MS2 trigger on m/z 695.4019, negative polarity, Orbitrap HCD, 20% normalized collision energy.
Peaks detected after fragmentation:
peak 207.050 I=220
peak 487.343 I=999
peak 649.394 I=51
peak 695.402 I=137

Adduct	[M+HCOO]-
Formula	C36H58O10
Smiles	CC1CCC2(C(=O)OC3OC(CO)C(O)C(O)C3O)CCC3(C)C(=CCC4C5(C)CCC(O)C(C)(CO)C5CCC43C)C2C1(C)O
Name	Pedunculoside
